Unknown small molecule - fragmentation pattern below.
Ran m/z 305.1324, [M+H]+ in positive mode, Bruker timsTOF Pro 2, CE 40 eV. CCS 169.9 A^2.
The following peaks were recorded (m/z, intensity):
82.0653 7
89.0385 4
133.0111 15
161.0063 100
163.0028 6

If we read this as [M+H]+, the neutral should be 305.1324 - 1.0073 = 304.1251 Da.
Taking C16H20N2O2S from the 42 candidates at 10 ppm (+1.9 ppm error, RDBE 8).
Product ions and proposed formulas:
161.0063 C9H5OS+, loss of C7H16N2O
133.0111 C8H5S+, loss of C8H16N2O2
82.0653 C5H8N+, loss of C11H13NO2S
Structural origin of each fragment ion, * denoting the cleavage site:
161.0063 *C(=O)c1csc2ccccc12
133.0111 *c1csc2ccccc12
82.0653 *C1CCN(*)CC1
Candidate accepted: C1CN(OC)CCC1N(C)C(=O)c1csc2ccccc12, C16H20N2O2S.
